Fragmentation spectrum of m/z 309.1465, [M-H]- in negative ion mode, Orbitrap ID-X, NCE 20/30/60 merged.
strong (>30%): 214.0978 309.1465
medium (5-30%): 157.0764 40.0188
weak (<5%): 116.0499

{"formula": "C16H18N6O", "precursor_ion": "C16H17N6O-", "smiles": "Cc1ccc(-c2cc(C(=O)N(C)Cc3n[nH]c(C)n3)[nH]n2)cc1"}
